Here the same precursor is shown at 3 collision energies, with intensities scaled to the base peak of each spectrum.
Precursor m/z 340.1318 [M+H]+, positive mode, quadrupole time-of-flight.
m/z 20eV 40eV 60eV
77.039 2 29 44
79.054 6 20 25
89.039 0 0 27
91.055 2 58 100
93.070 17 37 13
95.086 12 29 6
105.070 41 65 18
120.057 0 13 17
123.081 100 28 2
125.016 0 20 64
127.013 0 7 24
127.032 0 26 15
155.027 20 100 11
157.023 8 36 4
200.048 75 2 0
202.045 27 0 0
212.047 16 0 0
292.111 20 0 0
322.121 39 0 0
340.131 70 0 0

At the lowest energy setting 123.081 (C8H11O+) is the base peak; at the highest, 91.055 (C7H7+) is.
Fragments	322.121 C17H21ClNO3+; 292.111 C16H19ClNO2+; 212.047 C10H11ClNO2+; 200.048 C9H11ClNO2+; 155.027 C8H8ClO+; 127.032 C7H8Cl+; 125.016 C7H6Cl+; 123.081 C8H11O+
Formula	C17H22ClNO4
Smiles	Cc1ccc(Cl)c(OCC(=O)NC2CC(O)C23CCOCC3)c1
Name	2-(2-chloro-5-methylphenoxy)-N-[(1R,3R)-3-hydroxy-7-oxaspiro[3.5]nonan-1-yl]acetamide
